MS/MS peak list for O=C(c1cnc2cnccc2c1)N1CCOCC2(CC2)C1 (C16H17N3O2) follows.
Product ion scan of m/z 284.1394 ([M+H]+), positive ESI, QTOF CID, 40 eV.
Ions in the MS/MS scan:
126.0918 6
130.0528 63
131.0607 100
145.0760 8
157.0762 6
158.0834 7
159.0555 43
174.0699 10
186.0668 6
284.1396 30
